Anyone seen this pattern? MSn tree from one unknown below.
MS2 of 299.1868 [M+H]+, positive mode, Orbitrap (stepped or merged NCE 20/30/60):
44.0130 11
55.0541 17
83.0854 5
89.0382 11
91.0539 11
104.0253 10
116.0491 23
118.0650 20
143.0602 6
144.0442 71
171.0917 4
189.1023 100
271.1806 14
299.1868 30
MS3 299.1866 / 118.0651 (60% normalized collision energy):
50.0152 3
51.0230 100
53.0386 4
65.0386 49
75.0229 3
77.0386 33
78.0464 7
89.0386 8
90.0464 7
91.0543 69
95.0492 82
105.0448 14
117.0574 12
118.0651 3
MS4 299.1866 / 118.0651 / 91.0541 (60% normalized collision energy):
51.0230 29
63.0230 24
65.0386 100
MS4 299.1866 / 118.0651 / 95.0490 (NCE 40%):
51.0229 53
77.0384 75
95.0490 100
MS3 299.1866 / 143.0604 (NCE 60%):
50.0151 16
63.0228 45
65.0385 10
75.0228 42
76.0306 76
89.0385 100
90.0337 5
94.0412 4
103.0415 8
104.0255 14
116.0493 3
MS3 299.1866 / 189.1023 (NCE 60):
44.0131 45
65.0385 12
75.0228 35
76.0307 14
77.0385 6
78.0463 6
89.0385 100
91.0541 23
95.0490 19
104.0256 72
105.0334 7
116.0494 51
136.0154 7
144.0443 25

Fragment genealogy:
C17H23N4O+, minus C9H15N3O gives C8H8N+, minus CHN gives C7H7+
Formula: C17H22N4O
Smiles: CCN(C(=O)c1ccc(-n2ccnn2)cc1)C1CCCCC1
